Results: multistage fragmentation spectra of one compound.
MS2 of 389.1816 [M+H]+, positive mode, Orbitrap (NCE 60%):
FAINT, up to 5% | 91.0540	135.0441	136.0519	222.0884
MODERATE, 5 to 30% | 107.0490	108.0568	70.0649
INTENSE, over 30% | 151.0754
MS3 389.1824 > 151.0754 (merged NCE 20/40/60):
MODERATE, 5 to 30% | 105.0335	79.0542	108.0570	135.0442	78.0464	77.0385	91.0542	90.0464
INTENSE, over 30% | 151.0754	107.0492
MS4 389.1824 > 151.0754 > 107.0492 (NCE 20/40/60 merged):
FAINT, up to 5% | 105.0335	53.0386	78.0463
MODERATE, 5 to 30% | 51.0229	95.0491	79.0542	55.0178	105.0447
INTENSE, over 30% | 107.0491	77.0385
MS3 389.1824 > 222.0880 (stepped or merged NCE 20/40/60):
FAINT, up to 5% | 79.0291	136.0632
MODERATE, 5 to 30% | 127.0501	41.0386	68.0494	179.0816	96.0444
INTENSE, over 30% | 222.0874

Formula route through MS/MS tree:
C19H25N4O5+ -(C10H14N4O3)-> C9H11O2+ -(C2H4O)-> C7H7O+
C19H25N4O5+ -(C9H13NO2)-> C10H12N3O3+
Neutral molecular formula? C19H24N4O5
Canonical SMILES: COc1ccc(CNC(=O)N2CCC(Oc3nccnc3OC)C2)cc1OC
